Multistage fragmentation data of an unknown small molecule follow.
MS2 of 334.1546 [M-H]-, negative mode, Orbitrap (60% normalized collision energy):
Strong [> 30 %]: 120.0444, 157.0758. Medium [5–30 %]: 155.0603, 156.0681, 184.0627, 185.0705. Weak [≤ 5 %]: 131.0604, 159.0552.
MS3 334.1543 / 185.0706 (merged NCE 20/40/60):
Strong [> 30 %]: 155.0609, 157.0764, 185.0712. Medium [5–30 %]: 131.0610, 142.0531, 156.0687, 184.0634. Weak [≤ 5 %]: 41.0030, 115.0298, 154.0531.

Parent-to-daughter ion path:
C20H20N3O2-, minus C9H11NO gives C11H9N2O-
What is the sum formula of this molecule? C20H21N3O2. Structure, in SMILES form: c1cc(N2CC(c3nc4ccc(C)cc4[nH]3)CC2=O)ccc1OCC.
